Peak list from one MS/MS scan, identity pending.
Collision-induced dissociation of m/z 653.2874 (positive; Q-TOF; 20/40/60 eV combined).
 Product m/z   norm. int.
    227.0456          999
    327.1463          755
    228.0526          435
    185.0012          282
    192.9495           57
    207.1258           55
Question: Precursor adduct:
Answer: [2M+H]+
Question: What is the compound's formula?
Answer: C16H23ClN2O3
Question: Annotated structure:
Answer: COc1cc(C(=O)N2CCCNCC2)cc(Cl)c1OC(C)C
